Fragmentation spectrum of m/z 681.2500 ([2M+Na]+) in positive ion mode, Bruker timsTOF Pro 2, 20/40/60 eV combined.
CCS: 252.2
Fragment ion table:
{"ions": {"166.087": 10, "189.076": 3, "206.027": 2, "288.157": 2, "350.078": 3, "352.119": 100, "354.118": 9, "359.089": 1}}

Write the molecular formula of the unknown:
C15H23NO5S
Fragment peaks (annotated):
352.119 C15H23NNaO5S+; 166.087 C9H12NO2+
DBE:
5
Identify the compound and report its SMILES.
COc1cc(C)c(NS(=O)(=O)CC(OC)C2CC2)cc1OC
